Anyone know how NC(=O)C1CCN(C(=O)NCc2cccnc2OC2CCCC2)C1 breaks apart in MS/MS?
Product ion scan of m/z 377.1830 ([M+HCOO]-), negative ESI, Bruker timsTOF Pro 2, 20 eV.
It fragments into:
m/z	Abund	Ion
113.073	78.2	C5H9N2O-
113.084	15.8
331.170	58.4
331.175	100.0	C17H23N4O3-
351.178	2.7
377.182	25.7
Collision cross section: 194.3
